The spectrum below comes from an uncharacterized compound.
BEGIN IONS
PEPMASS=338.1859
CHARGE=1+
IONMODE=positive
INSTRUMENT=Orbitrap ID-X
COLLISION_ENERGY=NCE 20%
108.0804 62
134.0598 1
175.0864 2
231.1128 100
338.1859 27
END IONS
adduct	[M+H]+
formula	C20H23N3O2
smiles	CCC(=O)N1CCCc2ccc(NC(=O)Nc3cccc(C)c3)cc21
